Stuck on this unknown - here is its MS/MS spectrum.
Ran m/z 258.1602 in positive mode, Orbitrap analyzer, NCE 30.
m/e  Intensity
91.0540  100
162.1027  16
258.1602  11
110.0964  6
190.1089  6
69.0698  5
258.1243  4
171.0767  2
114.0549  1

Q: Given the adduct [M+H]+, what is the neutral mass? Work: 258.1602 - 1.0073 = 257.1529 Da.
Candidates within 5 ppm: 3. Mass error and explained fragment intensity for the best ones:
C15H19N3O +0.4 ppm, 93%
C7H21ClFN7 -0.7 ppm, 0%
C12H20FN3O2 -4.0 ppm, 83%
The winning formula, C15H19N3O, shows a +0.4 ppm deviation and RDBE 8.
How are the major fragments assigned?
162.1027 C9H12N3+, loss of C6H8O
91.0540 C7H7+, loss of C8H13N3O; benzyl/tropylium
69.0698 C5H9+, loss of C10H11N3O
Formula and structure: C15H19N3O; c1ccc(CNc2nnc(CC3CCCC3)o2)cc1
